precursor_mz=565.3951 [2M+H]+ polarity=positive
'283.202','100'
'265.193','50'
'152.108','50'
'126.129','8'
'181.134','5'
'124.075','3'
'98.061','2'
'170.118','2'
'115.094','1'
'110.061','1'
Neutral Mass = 282.1943
Formula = C15H26N2O3
Smiles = C1CN(C(=O)NCC(C(=O)O)C(C)C)CCC1C1CC1
Name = 2-{[(4-cyclopropylpiperidine-1-carbonyl)amino]methyl}-3-methylbutanoic acid
Instrument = Bruker timsTOF Pro 2
Collision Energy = 20/40/60 eV combined
Ccs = 237.7
